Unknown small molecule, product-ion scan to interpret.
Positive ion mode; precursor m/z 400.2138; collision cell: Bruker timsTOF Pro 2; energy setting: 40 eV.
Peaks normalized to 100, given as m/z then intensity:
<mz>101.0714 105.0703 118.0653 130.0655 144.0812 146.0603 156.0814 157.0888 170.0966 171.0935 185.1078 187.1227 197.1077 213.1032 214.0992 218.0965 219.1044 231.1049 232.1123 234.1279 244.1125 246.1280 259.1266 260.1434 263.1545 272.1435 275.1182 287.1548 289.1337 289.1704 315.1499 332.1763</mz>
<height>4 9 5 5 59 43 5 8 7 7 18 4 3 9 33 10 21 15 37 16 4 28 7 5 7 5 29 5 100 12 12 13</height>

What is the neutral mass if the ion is [M+H]+? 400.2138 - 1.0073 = 399.2065 Da.
Against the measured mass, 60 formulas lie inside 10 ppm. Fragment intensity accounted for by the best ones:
C16H27ClFN9 +0.8 ppm, 90%
C21H26FN5O2 -1.3 ppm, 68%
C24H25N5O +1.5 ppm, 91%
C16H29N7O3S +3.2 ppm, 93%
Equal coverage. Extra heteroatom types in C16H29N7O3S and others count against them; C24H25N5O stands (+1.5 ppm, RDBE 15).
Fragment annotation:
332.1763 C21H22N3O+, loss of C3H4N2
289.1337 C19H17N2O+, loss of C5H9N3
275.1182 C18H15N2O+, loss of C6H11N3
214.0992 C12H12N3O+, loss of C12H14N2
185.1078 C12H13N2+, loss of C12H13N3O
146.0603 C9H8NO+, loss of C15H18N4
144.0812 C10H10N+, loss of C14H16N4O
Parts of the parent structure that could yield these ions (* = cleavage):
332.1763 *Cc1cccc(CNC(=O)N2CCCn3c(cc4ccccc43)C2)c1
214.0992 *C(=O)NCc1cccc(Cn2ccnc2)c1
185.1078 *N1CCCn2c(cc3ccccc32)C1
146.0603 *Cc1cccc(CNC(*)=O)c1
Compound: N-({3-[(1H-imidazol-1-yl)methyl]phenyl}methyl)-1H,2H,3H,4H,5H-[1,4]diazepino[1,2-a]indole-2-carboxamide. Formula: C24H25N5O. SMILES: O=C(NCc1cccc(Cn2ccnc2)c1)N1CCCn2c(cc3ccccc32)C1.
